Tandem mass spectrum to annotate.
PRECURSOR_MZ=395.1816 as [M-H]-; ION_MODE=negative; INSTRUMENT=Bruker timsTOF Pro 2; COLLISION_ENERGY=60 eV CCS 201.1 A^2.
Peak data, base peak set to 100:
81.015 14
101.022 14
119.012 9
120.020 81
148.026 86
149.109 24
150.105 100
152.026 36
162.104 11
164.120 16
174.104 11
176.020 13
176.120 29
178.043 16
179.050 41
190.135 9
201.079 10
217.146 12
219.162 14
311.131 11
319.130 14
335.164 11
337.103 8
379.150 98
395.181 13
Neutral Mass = 396.1885
Precursor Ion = C18H22F3N6O-
Fragments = 379.150 C17H18F3N6O-, 217.146 C12H17N4-, 178.043 C8H5FN3O-, 176.120 C10H14N3-, 164.120 C9H14N3-, 152.026 C6H3FN3O-, 149.109 C9H13N2-, 120.020 C5H2N3O-
Formula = C18H23F3N6O
Rdbe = 9
Groups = amide; aniline nitrogen; piperazine; pyrazole; pyrimidine; trifluoromethyl
Smiles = Cc1cc(N2CCN(C(=O)c3c(C(F)(F)F)n[nH]c3C)CC2)nc(C(C)C)n1
